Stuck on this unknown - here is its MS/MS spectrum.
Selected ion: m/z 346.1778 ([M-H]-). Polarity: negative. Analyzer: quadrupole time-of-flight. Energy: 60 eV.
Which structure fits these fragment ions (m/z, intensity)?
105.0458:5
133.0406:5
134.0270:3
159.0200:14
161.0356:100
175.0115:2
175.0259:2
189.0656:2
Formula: C18H25N3O4
Smiles: CN1C(=O)C(C)(C)COc2ccc(NC(=O)CN3CCOCC3)cc21
